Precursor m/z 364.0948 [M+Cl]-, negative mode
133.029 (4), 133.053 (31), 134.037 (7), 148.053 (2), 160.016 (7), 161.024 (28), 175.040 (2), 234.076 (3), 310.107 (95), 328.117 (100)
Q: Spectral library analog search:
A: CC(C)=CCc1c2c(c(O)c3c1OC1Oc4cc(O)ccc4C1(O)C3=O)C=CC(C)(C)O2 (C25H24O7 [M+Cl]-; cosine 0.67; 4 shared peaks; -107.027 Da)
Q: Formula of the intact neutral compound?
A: C18H19NO5
Q: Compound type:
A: Cinnamic acids and derivatives / Hydroxycinnamic acids and derivatives
Q: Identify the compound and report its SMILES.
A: c1(OC)cc(C=CC(=O)NCC(O)c2ccc(O)cc2)ccc1O
Q: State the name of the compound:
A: N-Feruloyloctopamine
Q: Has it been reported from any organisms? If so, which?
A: Solanum melongena, Caroxylon tetrandrum, among others
Q: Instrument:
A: Orbitrap ID-X
Q: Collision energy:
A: stepped or merged NCE 15/20/60
